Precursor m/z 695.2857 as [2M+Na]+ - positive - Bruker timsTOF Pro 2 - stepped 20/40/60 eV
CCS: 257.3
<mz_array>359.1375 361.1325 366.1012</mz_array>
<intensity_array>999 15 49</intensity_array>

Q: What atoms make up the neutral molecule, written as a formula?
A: C20H20N2O3
Q: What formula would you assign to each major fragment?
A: 359.1375 C20H20N2NaO3+
